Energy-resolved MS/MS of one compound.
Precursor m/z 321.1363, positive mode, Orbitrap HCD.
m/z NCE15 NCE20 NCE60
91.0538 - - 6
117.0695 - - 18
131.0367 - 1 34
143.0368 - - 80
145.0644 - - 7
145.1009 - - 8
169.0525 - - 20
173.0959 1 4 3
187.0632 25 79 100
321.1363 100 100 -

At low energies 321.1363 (C17H22ClN2O2+) dominates the spectrum; 187.0632 (C8H12ClN2O+) does so at high energies.
1. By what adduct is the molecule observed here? [M+H]+
2. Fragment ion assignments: 187.0632 C8H12ClN2O+; 169.0525 C8H10ClN2+; 143.0368 C6H8ClN2+; 131.0367 C5H8ClN2+; 117.0695 C9H9+
3. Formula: C17H21ClN2O2
4. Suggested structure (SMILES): Cc1nn(CC(O)COc2ccc3c(c2)CCC3)c(C)c1Cl
5. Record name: 1-(4-chloro-3,5-dimethyl-1H-pyrazol-1-yl)-3-(2,3-dihydro-1H-inden-5-yloxy)-2-propanol
